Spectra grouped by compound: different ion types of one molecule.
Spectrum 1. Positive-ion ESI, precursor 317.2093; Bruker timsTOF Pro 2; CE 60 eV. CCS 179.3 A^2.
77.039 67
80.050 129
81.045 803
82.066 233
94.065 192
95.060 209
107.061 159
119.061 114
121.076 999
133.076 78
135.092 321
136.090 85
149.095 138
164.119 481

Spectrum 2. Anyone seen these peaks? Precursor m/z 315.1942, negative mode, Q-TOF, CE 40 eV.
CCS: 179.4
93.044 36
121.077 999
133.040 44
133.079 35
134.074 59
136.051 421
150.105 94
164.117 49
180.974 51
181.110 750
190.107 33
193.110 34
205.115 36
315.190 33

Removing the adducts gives 316.2020 from 317.2093 as [M+H]+, 316.2015 from 315.1942 as [M-H]-.
State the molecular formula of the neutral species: C16H24N6O. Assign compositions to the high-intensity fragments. from the [M-H]- precursor, 181.110 C8H13N4O-; 150.105 C8H12N3-; 136.051 C6H6N3O-; 134.074 C7H8N3-; 121.077 C7H9N2-. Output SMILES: [nH]1nccc1C1CCCN(CC(=O)Nc2c(C)nn(C)c2C)C1.
